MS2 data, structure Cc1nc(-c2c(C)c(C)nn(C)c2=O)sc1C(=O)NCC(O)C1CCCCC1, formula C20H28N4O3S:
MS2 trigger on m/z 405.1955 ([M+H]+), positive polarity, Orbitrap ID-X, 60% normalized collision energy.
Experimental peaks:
# Large, >30%
164.0819; 234.0699 [C11H12N3OS+]; 262.0648 [C12H12N3O2S+]
# Medium, 5-30%
67.0541 [C5H7+]; 70.9949; 236.0855 [C11H14N3OS+]
# Small, <5%
44.9794; 165.0482 [C8H9N2S+]; 190.0976; 193.0432 [C9H9N2OS+]; 196.0541; 207.0589 [C10H11N2OS+]; 221.0382; 233.0386; 279.0917
